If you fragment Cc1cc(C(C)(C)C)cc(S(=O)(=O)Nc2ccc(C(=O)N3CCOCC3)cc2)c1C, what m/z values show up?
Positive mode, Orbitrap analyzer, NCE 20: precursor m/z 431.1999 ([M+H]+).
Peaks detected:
58.0651 4
344.1316 24
374.1058 8
431.2001 100
